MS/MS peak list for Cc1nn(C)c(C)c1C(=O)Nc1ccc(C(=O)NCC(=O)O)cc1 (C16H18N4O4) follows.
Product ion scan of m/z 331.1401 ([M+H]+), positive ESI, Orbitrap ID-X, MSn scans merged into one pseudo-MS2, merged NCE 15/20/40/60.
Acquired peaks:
(137.0708 1.00) C7H9N2O+,(256.1080 0.44) C14H14N3O2+,(66.0463 0.05),(56.0494 0.04),(65.0385 0.04),(79.0541 0.03) C6H7+,(331.1399 0.03) C16H19N4O4+,(67.0177 0.02)
